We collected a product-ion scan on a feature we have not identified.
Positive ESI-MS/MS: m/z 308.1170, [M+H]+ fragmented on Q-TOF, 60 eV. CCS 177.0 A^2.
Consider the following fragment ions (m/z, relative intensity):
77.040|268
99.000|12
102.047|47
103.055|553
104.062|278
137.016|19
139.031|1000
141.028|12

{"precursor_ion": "C15H19ClN3O2+", "diagnostic_ions": "77.040 = phenyl", "formula": "C15H18ClN3O2", "groups": "lactam, tertiary amine, benzene ring, piperazine, aryl chloride", "smiles": "Cc1cc(Cl)ccc1CN1CCN2C(=O)C(=O)NCC2C1"}
